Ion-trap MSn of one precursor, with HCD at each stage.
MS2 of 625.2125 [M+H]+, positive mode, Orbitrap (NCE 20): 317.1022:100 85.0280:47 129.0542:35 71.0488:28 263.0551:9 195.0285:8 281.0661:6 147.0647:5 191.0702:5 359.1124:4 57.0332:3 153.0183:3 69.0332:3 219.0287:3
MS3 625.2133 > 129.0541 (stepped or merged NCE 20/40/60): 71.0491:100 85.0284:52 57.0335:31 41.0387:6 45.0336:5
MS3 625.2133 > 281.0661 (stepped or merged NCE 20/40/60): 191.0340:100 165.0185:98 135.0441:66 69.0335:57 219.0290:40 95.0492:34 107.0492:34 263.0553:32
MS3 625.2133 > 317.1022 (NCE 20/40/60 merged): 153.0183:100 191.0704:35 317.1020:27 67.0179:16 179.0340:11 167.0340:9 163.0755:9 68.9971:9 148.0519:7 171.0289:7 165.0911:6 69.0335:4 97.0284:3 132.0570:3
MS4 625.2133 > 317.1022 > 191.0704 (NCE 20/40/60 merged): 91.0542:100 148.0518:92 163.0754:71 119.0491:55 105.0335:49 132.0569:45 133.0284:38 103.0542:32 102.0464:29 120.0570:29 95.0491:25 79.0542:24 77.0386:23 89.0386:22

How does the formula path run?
C29H37O15+ -(C23H28O12)-> C6H9O3+
C29H37O15+ -(C16H24O8)-> C13H13O7+
C29H37O15+ -(C12H20O9)-> C17H17O6+ -(C6H6O3)-> C11H11O3+
Q: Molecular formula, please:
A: C29H36O15
Q: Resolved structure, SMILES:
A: COc1ccc(C=CC(=O)c2c(O)cc(OC3OC(COC4OC(C)C(O)C(O)C4O)C(O)C(O)C3O)cc2OC)cc1O
Q: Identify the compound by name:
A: Hesperidin methylchalcone
